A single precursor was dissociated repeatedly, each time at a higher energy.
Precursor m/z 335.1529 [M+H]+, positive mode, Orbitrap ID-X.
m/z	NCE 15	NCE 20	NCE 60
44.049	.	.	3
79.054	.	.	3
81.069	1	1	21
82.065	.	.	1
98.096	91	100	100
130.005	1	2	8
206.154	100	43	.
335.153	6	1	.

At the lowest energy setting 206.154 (C13H20NO+) is the base peak; at the highest, 98.096 (C6H12N+) is.
{"formula": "C18H23ClN2O2", "smiles": "O=C(C1CC=CCC1)N1CCC(COc2ccncc2Cl)CC1"}
